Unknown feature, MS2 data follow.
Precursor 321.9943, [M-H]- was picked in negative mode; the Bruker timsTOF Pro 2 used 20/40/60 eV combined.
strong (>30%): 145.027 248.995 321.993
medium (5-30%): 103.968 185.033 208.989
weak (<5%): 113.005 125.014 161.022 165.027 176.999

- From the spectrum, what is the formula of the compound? C10H8F3N3O2S2
- Give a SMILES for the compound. Cc1nnc(NS(=O)(=O)c2ccccc2C(F)(F)F)s1
